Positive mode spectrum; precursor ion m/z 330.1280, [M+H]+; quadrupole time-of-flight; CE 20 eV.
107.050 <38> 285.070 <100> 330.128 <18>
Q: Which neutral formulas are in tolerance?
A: C25H15N (+0.8 ppm), C17H19N3O2S (+2.8 ppm), C10H16FN9OS (+7.5 ppm); 53 CHNOPSFCl formulas within 10 ppm
Q: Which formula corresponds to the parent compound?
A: C17H19N3O2S
Q: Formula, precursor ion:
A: C17H20N3O2S+
Q: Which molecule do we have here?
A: 4-cyano-N-[2-(dimethylamino)ethyl]-N-[(3-hydroxyphenyl)methyl]thiophene-2-carboxamide
Q: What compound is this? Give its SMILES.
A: CN(C)CCN(Cc1cccc(O)c1)C(=O)c1cc(C#N)cs1
